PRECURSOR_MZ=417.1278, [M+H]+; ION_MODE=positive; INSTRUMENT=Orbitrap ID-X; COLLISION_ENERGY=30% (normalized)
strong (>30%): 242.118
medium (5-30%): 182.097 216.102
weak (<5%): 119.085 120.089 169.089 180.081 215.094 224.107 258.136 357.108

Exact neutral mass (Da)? 416.1206
Which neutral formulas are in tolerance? C21H21FN2O4S (-0.2 ppm), C15H20F4N2O7 (-0.3 ppm), C10H23F3N4O8S (+4.0 ppm); 112 CHNOPSFCl formulas within 5 ppm
Neutral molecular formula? C21H21FN2O4S
Fragmentation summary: 242.118 C15H16NO2+; 216.102 C13H14NO2+; 182.097 C13H12N+
SMILES: O=C(O)CCn1c2c(c3ccccc31)CC(NS(=O)(=O)c1ccc(F)cc1)CC2
What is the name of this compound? Ramatroban
